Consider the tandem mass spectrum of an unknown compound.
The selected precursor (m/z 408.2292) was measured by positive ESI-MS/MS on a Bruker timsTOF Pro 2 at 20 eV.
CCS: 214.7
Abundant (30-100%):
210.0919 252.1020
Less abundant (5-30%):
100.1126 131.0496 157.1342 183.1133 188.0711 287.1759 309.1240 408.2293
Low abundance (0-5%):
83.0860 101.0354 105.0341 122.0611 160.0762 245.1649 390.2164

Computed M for [M+H]+: 408.2292 - 1.0073 = 407.2219
How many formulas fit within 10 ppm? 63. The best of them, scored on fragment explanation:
C17H29N9OS +0.8 ppm, 99%
C24H29N3O3 +2.5 ppm, 100%
C19H30ClN7O +4.6 ppm, 81%
C18H30N7O2P +5.1 ppm, 100%
Tie-break: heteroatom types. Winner C24H29N3O3 (+2.5 ppm, RDBE 12); runner-up C18H30N7O2P needs more element kinds.
Candidate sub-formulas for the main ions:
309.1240 C18H17N2O3+, loss of C6H13N
252.1020 C16H14NO2+, loss of C8H16N2O
210.0919 C14H12NO+, loss of C10H18N2O2
188.0711 C11H10NO2+, loss of C13H20N2O
157.1342 C8H17N2O+, loss of C16H13NO2
131.0496 C9H7O+, loss of C15H23N3O2
100.1126 C6H14N+, loss of C18H16N2O3
Pretty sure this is O=C(CC(NC(=O)c1ccccc1)c1ccccc1)NCC(=O)NC1CCCCC1 - formula checks out as C24H29N3O3.
